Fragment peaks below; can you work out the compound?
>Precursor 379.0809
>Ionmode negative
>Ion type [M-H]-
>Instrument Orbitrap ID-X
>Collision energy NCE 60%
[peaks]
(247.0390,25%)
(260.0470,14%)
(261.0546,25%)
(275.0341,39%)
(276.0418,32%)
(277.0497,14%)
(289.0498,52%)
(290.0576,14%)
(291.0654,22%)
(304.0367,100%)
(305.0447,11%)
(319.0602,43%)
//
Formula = C21H16O7
Class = Lignans, neolignans and related compounds / Arylnaphthalene lignans
Groups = lactone, phenol, methoxy, benzene ring
Smiles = COc1cc2c(O)c3c(c(-c4ccc5c(c4)OCO5)c2cc1OC)C(=O)OC3
Name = Diphyllin
Reported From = Cleistanthus collinus, Justicia procumbens, Taiwania cryptomerioides and others
